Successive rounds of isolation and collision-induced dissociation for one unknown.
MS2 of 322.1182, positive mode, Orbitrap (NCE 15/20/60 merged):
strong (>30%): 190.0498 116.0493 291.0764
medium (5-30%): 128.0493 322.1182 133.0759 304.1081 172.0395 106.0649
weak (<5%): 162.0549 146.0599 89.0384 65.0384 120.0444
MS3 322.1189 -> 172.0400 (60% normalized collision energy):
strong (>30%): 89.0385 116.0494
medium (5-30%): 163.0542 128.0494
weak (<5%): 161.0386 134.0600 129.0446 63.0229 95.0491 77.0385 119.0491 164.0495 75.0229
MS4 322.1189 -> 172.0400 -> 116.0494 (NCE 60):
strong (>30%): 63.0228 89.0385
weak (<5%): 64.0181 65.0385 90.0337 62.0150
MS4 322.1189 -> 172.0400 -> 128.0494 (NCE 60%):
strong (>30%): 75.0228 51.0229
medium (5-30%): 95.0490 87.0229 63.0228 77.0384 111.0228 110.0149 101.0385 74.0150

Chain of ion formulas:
C18H16N3O3+ -(C8H10N2O)-> C10H6NO2+ -(C2O2)-> C8H6N+
C18H16N3O3+ -(C8H10N2O)-> C10H6NO2+ -(CO2)-> C9H6N+
adduct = [M+H]+
formula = C18H15N3O3
smiles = CNC(=O)c1cccc(NC(=O)c2cc3ccccc3[nH]c2=O)c1
